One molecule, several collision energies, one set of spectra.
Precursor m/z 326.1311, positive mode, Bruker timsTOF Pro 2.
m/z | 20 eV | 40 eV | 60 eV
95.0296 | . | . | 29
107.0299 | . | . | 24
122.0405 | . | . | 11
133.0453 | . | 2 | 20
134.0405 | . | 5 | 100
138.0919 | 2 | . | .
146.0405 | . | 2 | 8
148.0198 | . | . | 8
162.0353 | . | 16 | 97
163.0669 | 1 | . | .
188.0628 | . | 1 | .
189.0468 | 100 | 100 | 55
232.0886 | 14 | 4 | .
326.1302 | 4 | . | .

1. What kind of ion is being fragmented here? [M+H]+
2. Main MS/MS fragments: 232.0886 C12H11FN3O+; 189.0468 C10H6FN2O+; 95.0296 C6H4F+
3. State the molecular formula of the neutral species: C18H16FN3O2
4. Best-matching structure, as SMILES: O=C(NCCOc1ccccc1)c1c[nH]nc1-c1ccc(F)cc1
